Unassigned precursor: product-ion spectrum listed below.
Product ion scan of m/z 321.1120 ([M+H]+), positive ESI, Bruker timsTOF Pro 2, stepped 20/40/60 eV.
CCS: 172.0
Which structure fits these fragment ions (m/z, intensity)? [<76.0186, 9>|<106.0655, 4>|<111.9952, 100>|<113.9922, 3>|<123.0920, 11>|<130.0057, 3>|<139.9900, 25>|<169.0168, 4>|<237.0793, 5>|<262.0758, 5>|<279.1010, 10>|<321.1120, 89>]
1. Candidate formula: C15H17ClN4O2
2. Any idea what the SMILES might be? Cc1nc(CC2CCCN(C(=O)c3ccc(Cl)cn3)C2)no1
3. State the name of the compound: 5-chloro-2-{3-[(5-methyl-1,2,4-oxadiazol-3-yl)methyl]piperidine-1-carbonyl}pyridine
